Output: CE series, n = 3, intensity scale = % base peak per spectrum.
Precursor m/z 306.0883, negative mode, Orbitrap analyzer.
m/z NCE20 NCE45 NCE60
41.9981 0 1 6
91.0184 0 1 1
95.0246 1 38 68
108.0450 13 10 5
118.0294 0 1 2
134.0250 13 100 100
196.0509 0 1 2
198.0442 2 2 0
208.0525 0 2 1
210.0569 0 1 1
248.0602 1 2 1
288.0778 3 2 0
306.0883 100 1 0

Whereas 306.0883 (C17H12N3O3-) is the most intense fragment under gentle conditions, 134.0250 (C7H4NO2-) prevails under harsh ones.
Question: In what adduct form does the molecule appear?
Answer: [M-H]-
Question: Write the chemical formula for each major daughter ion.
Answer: 134.0250 C7H4NO2-, 108.0450 C6H6NO-, 95.0246 C4H3N2O-
Question: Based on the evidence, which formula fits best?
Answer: C17H13N3O3
Question: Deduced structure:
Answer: c1(Oc2cccc(C(=O)Nc3ccccc3O)c2)cnccn1
